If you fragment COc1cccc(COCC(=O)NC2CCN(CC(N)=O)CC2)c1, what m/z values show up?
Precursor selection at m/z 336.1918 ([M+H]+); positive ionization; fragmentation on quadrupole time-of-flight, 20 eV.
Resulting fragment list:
Major, above 30% of base peak: [121.065 [C8H9O+],139.087 [C7H11N2O+],336.192 [C17H26N3O4+]]
Moderate, 5-30%: [291.171 [C16H23N2O3+]]
Minor, below 5%: [141.102 [C7H13N2O+],171.114 [C8H15N2O2+],214.119 [C9H16N3O3+]]
Collision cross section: 180.4
